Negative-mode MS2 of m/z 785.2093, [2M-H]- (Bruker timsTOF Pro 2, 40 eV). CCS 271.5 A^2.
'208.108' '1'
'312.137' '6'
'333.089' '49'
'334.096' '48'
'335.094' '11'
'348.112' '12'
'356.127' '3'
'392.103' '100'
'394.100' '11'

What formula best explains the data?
C18H20ClN3O5
Structure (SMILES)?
c1(C)cc(C(=O)Nc2ccc(OCC(=O)O)c(Cl)c2)n(C2CCOCC2)n1
